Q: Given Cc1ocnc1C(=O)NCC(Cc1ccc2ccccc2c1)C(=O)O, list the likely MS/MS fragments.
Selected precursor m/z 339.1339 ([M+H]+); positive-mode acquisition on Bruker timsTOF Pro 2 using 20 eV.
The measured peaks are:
Mz 195.0810 Int 1.00
Mz 127.0510 Int 0.15
Mz 321.1230 Int 0.09
Mz 110.0246 Int 0.07
Mz 139.0507 Int 0.03
CCS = 172.5
